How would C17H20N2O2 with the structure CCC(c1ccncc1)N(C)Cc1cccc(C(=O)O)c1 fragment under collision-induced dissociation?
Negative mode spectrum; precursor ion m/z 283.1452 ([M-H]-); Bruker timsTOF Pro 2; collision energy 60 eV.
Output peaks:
120.081 8 C8H10N-
118.065 17 C8H8N-
104.051 34 C7H6N-
102.037 8 C7H4N-
90.049 14 C7H6-
78.036 100 C5H4N-
Ion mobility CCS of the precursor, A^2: 176.6
